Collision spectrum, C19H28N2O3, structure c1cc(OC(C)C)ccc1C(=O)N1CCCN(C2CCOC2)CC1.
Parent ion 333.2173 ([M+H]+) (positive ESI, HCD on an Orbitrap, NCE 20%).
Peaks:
333.217, 100 C19H29N2O3+
163.075, 61 C10H11O2+
121.028, 7 C7H5O2+
220.133, 4 C13H18NO2+
